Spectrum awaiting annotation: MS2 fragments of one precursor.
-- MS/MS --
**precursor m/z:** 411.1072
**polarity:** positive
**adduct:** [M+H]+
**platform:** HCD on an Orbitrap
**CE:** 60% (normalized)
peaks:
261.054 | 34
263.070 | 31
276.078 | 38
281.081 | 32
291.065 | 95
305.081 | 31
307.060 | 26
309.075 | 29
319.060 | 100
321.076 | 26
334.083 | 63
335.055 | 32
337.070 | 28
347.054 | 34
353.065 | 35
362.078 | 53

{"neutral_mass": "410.1002", "precursor_ion": "C22H19O8+", "fragments": "362.078 C21H14O6+; 353.065 C19H13O7+; 347.054 C20H11O6+; 335.055 C19H11O6+; 334.083 C20H14O5+; 319.060 C19H11O5+; 291.065 C18H11O4+; 276.078 C18H12O3+", "formula": "C22H18O8", "rdbe": "14", "class": "Lignans, neolignans and related compounds > Arylnaphthalene lignans", "np_class": "Shikimates and Phenylpropanoids; Lignans; Arylnaphthalene and aryltetralin lignans", "groups": "lactone, phenol, methoxy, benzene ring", "name": "Dehydropodophyllotoxin", "smiles": "COc1cc(-c2c3c(c(O)c4cc5c(cc24)OCO5)COC3=O)cc(OC)c1OC"}
